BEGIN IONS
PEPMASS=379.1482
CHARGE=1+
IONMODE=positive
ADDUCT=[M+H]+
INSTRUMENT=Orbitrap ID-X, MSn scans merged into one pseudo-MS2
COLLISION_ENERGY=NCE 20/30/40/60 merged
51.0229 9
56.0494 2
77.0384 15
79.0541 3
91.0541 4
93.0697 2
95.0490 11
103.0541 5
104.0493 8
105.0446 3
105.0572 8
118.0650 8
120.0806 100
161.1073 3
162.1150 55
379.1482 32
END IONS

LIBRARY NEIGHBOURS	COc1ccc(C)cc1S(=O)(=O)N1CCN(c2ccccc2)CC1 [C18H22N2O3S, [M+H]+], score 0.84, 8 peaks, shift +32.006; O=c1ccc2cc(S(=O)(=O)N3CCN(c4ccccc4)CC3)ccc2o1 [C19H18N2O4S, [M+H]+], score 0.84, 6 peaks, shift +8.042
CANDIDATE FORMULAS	C30H18 (+0.2 ppm), C11H27FN4O5S2 (+0.6 ppm), C19H23FN2O3S (-1.1 ppm), C16H21F3N2O5 (+1.8 ppm), C13H28ClFN2O5S (+4.7 ppm); 59 CHNOPSFCl formulas within 5 ppm
FORMULA	C19H23FN2O3S
PRECURSOR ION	C19H24FN2O3S+
FRAGMENTS	162.1150 C10H14N2+, 120.0806 C8H10N+, 118.0650 C8H8N+, 105.0572 C7H7N+, 104.0493 C7H6N+, 95.0490 C6H7O+, 77.0384 C6H5+, 51.0229 C4H3+
SMILES	O=S(=O)(CCCOc1ccc(F)cc1)N1CCN(c2ccccc2)CC1
